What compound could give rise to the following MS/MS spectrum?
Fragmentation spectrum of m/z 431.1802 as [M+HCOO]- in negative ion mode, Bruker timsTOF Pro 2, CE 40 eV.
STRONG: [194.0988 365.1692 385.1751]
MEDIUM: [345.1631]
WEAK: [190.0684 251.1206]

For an [M+HCOO]- ion, the uncharged species has mass 431.1802 - 44.9982 = 386.1820 Da.
10 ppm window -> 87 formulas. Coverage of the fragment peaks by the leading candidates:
C19H25F3N2O3 +0.7 ppm, 100%
C25H26N2S +0.8 ppm, 100%
C17H22N8O3 +1.3 ppm, 100%
C14H23FN8O4 -1.6 ppm, 100%
C15H24F2N8S +1.9 ppm, 100%
Explained-intensity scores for C19H25F3N2O3 and C25H26N2S are indistinguishable; the molecular formula is C19H25F3N2O3 (+0.7 ppm, RDBE 7).
Explaining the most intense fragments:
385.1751 C19H24F3N2O3-, loss of formic acid from the adduct (CH2O2)
251.1206 C13H16FN2O2-, loss of C7H10F2O3
194.0988 C11H13FNO-, loss of C9H13F2NO4
190.0684 C8H10F2NO2-, loss of C12H16FNO3
It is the C19H25F3N2O3 compound drawn as CC(C)(C)C(=O)Nc1ccc(F)c(C(=O)NCC2(O)CCC(F)(F)CC2)c1.
Heads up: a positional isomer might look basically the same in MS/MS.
